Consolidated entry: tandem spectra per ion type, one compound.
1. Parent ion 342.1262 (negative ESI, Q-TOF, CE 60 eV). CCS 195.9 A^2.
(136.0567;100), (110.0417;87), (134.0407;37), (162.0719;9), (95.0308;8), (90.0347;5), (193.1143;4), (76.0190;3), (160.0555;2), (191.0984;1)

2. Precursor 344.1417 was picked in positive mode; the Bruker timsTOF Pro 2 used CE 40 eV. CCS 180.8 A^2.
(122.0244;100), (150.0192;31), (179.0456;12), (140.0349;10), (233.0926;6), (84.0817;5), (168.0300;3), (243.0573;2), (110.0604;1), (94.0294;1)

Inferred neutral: 343.1335 from 342.1262 as [M-H]-; 343.1344 from 344.1417 as [M+H]+
{"formula": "C18H18FN3O3", "fragments": "from the [M-H]- precursor, 162.0719 C10H9FN-, 136.0567 C8H7FN-, 134.0407 C8H5FN-, 110.0417 C6H5FN-, 95.0308 C6H4F-", "smiles": "O=C(O)c1ccc(C(=O)N2CCC(Nc3ccc(F)cc3)CC2)nc1", "name": "6-{4-[(4-fluorophenyl)amino]piperidine-1-carbonyl}pyridine-3-carboxylic acid"}
